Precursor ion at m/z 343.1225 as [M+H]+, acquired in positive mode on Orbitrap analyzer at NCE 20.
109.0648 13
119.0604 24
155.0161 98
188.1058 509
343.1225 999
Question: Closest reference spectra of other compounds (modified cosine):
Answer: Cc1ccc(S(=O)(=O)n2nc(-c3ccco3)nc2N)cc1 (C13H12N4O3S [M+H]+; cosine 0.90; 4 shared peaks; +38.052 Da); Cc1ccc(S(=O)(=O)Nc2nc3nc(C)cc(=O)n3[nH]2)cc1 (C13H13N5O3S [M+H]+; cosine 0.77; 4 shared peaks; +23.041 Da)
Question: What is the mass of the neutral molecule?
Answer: 342.1150
Question: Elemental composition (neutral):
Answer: C17H18N4O2S
Question: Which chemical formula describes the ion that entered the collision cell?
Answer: C17H19N4O2S+
Question: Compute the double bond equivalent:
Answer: 11
Question: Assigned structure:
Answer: Cc1ccc(S(=O)(=O)n2nc(-c3ccc(C)c(C)c3)nc2N)cc1
Question: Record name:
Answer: 3-(3,4-DIMETHYLPHENYL)-1-(4-METHYLBENZENESULFONYL)-1H-1,2,4-TRIAZOL-5-AMINE
